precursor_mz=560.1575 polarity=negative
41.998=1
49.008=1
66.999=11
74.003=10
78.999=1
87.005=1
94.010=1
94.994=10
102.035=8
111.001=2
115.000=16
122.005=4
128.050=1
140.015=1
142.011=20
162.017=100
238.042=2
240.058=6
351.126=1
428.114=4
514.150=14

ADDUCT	[M+HCOO]-
FORMULA	C27H25ClF3N3O2
NEUTRAL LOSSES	CH2O2 (formic acid from the adduct) to 514.150
RDBE	15
CLASS	Stilbenes
SMILES	CC(NC(=O)C(C)(C)Oc1ccc(C(F)(F)F)cn1)C(Cc1ccc(Cl)cc1)c1cccc(C#N)c1
INSTRUMENT	Orbitrap ID-X, MSn scans merged into one pseudo-MS2
COLLISION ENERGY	merged NCE 15/20/40/60
